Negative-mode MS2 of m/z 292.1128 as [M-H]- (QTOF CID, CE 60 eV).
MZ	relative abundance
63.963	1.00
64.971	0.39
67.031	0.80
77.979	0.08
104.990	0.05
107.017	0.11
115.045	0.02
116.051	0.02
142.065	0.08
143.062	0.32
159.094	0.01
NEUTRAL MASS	293.1198
FORMULA	C14H19N3O2S
PRECURSOR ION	C14H18N3O2S-
FRAGMENTS	143.062 C9H7N2-, 107.017 C3H7O2S-, 67.031 C3H3N2-, 64.971 HO2S-, 63.963 O2S-
GROUPS	sulfonamide; benzene ring; pyrazole
SMILES	CCCS(=O)(=O)NC(C)c1cccc(-n2cccn2)c1
